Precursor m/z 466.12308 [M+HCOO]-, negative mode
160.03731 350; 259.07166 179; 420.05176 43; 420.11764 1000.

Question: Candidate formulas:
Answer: C20H18F3N3O4 (-0.2 ppm), C10H22ClF6N7S (-0.3 ppm), C16H20FN9S2 (-4.4 ppm); 101 CHNOPSFCl formulas within 5 ppm
Question: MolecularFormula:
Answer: C20H18F3N3O4
Question: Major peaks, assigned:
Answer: 420.11764 C20H17F3N3O4-, 259.07166 C13H11N2O4-
Question: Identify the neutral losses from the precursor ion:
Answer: CH2O2 (formic acid from the adduct) to 420.11764
Question: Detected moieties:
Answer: lactam, urea, benzene ring, trifluoromethyl
Question: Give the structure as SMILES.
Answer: O=C(NCC1CC(=O)N(c2ccc3c(c2)OCO3)C1)Nc1cccc(C(F)(F)F)c1
Question: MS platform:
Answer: Orbitrap ID-X
Question: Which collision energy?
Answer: NCE 15
